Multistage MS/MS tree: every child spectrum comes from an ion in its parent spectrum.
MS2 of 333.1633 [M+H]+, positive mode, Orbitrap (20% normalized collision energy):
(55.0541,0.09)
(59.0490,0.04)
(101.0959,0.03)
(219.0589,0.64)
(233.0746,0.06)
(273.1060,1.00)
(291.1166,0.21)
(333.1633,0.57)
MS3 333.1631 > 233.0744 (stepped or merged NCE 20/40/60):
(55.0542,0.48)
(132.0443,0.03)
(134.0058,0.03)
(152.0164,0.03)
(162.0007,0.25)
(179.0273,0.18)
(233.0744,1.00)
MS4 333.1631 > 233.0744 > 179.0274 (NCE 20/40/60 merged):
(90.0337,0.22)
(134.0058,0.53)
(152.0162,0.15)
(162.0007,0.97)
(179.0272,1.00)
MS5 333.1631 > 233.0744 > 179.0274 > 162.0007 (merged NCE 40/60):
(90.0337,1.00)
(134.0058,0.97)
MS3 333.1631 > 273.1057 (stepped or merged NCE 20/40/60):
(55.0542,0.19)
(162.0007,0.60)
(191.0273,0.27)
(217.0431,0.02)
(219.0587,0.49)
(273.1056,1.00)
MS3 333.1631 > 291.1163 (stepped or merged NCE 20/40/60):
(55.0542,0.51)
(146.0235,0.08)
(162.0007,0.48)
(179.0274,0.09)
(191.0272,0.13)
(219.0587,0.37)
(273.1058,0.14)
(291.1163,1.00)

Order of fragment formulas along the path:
C18H25N2O2S+ -(C6H12O)-> C12H13N2OS+ -(C4H6)-> C8H7N2OS+ -(H3N)-> C8H4NOS+
C18H25N2O2S+ -(C3H8O)-> C15H17N2OS+
C18H25N2O2S+ -(C3H6)-> C15H19N2O2S+
Formula: C18H24N2O2S
Smiles: CC(C)OCCCn1c(SCC2CC2)nc2ccccc2c1=O
